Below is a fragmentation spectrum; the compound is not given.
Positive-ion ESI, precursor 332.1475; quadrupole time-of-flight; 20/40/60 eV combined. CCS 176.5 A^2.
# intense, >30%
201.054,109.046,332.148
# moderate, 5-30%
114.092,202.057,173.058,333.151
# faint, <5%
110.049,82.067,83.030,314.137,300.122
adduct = [M+H]+
neutral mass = 331.1395
formula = C16H20F3NO3
name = [(2S,4R)-4-methoxy-1-[4-(3,3,3-trifluoropropyl)benzoyl]pyrrolidin-2-yl]methanol
smiles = COC1CC(CO)N(C(=O)c2ccc(CCC(F)(F)F)cc2)C1
